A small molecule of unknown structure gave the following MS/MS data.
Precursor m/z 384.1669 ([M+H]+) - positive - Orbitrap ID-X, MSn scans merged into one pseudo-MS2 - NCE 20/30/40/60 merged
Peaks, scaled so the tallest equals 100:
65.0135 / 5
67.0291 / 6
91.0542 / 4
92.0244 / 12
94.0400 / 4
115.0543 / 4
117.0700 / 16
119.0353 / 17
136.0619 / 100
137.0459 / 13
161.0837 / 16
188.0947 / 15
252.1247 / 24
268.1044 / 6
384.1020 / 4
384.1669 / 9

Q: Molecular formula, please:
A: C19H21N5O4
Q: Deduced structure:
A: C1CC(Nc2ncnc3c2ncn3C2OC(CO)C(O)C2O)c2ccccc21
